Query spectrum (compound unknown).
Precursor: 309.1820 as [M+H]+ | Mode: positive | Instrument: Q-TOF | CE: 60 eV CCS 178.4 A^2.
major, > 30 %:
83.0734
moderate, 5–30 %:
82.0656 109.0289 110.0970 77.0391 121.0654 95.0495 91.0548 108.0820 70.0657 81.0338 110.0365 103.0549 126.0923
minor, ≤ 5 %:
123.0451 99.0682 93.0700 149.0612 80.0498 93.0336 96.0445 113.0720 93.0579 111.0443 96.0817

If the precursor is [M+H]+, then M = 309.1820 - 1.0073 = 308.1747 Da.
Within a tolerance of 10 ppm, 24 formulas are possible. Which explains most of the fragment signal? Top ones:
C9H24N8O2S +1.4 ppm, 77%
C16H24N2O4 +3.6 ppm, 100%
C14H21FN6O -4.4 ppm, 88%
C16H25ClN4 -6.7 ppm, 85%
C9H21FN8O3 +8.6 ppm, 77%
Alternative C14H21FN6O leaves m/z 123.0451 unexplained; C16H24N2O4 annotates it as C7H7O2+.
Fragment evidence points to C16H24N2O4; deviation +3.6 ppm, 6 rings plus double bonds.
Main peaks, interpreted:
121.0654 C8H9O+, loss of C8H16N2O3
110.0970 C7H12N+, loss of C9H13NO4
109.0289 C6H5O2+, loss of C10H20N2O2
95.0495 C6H7O+, loss of C10H18N2O3
83.0734 C5H9N+, loss of C11H16NO4
82.0656 C5H8N+, loss of C11H17NO4
77.0391 C6H5+, loss of C10H20N2O4; phenyl
Candidate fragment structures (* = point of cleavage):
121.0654 *c1ccc(OCC)cc1
109.0289 *Oc1ccc(O*)cc1
83.0734 *CN1CCCC1*
82.0656 *CN1CCCC1*
What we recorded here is 1-[3-(4-ethoxyphenoxy)-2-hydroxypropyl]pyrrolidine-2-carboxamide, with formula C16H24N2O4 and SMILES CCOc1ccc(OCC(O)CN2CCCC2C(N)=O)cc1.
